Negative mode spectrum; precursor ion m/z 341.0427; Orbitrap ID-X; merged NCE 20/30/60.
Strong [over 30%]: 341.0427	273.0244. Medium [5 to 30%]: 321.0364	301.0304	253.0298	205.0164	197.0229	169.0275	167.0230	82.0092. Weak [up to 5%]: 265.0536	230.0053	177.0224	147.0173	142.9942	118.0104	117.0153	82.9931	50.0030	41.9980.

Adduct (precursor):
[M-H]-
Theoretical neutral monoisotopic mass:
342.0507
Composition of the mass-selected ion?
C11H10ClF4N4O2-
Note: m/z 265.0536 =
C11H7F2N4O2-
What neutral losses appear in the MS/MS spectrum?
FH (hydrogen fluoride) to 321.0364
Which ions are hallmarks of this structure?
41.9980 = cyanate
What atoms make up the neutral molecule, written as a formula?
C11H11ClF4N4O2
SMILES:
Cc1c(Cl)c(C(=O)N2N=C(C(F)F)CC2(O)C(F)F)nn1C
